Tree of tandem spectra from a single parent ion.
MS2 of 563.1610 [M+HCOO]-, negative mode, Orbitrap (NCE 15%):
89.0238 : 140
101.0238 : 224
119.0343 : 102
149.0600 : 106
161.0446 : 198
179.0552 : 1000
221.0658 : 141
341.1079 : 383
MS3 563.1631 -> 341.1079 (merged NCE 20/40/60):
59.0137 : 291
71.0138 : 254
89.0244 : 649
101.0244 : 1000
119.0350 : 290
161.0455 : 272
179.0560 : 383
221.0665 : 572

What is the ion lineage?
C23H31O16- -(C11H10O5)-> C12H21O11-
FORMULA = C22H30O14
CLASS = Organic oxygen compounds > Organooxygen compounds
SMILES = C=CC1C2=CCOC(=O)C2=COC1OC1OC(COC2OC(CO)C(O)C(O)C2O)C(O)C(O)C1O
NAME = 6'-O-beta-D-Glucosylgentiopicroside
REPORTED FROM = Gentiana straminea, Gentiana macrophylla, Gentiana asclepiadea
